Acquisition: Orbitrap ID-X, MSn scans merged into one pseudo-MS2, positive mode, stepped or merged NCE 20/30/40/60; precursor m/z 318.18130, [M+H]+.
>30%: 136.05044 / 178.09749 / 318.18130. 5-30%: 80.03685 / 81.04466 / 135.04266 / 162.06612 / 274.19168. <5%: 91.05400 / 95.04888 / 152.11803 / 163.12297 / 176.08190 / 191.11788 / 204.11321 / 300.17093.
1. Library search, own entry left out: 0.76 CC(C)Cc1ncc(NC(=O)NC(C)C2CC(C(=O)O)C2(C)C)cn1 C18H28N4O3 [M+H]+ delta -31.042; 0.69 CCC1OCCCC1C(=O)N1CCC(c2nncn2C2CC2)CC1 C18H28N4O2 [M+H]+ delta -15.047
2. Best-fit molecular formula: C17H23N3O3
3. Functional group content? carboxylic acid, amide, pyrimidine
4. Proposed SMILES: C1(C(=O)O)(C(=O)Nc2cnc(CC(C)C)nc2)CC2(CCC2)C1
